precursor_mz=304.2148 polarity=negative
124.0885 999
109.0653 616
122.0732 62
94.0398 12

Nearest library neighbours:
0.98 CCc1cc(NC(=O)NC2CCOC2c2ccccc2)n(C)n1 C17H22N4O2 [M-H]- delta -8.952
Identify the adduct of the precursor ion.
[M-H]-
What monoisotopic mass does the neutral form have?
305.2216
Formulas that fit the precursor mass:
C16H27N5O (+1.7 ppm), C16H35NS2 (+3.2 ppm), C14H32N3O2P (-3.7 ppm), C15H31NO5 (+6.1 ppm); 7 CHNOPSFCl formulas within 10 ppm
Deduce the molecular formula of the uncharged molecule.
C16H27N5O
Write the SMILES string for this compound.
C1(NC(=O)Nc2cc(CC)nn2C)CCN(CC2CC2)CC1
Which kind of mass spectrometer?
Bruker timsTOF Pro 2
Energy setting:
40 eV
CCS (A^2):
191.5
